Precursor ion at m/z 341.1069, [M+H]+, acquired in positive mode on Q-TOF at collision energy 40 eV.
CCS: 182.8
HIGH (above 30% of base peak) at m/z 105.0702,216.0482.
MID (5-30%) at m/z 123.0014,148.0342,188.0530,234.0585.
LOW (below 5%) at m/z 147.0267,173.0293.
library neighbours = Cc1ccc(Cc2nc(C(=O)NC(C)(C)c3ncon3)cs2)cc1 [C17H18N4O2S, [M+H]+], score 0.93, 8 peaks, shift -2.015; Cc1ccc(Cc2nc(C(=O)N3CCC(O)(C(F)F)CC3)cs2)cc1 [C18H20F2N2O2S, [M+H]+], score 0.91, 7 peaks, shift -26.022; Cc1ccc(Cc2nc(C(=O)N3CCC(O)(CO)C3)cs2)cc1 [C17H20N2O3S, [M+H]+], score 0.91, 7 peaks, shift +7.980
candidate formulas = C17H16N4O2S (+0.7 ppm), C8H20Cl2F2N6O2 (+1.0 ppm), C10H19ClFN6O2P (+4.9 ppm), C9H21ClN8S2 (-6.7 ppm), C13H22ClFN2O3S (-8.1 ppm); 89 CHNOPSFCl formulas within 10 ppm
formula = C17H16N4O2S
fragments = 216.0482 C12H10NOS+; 188.0530 C11H10NS+; 105.0702 C8H9+
groups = amide, benzene ring, thiazole
smiles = Cc1ccc(Cc2nc(C(=O)NC3(c4ncon4)CC3)cs2)cc1
